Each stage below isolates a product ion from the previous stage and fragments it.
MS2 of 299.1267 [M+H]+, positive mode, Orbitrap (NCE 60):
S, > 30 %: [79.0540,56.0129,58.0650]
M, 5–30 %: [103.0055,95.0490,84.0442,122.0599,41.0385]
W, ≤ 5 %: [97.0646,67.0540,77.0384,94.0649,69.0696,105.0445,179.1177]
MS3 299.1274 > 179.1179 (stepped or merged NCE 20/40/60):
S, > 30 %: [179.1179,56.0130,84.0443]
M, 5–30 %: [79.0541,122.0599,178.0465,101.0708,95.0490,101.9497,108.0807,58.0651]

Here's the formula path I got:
C13H20ClN4O2+ -(C3H5ClN2O)-> C10H15N2O+
{"formula": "C13H19ClN4O2", "smiles": "C1(O)CC(Cn2cc(Cl)cn2)CC1NC(=O)N1CCC1"}
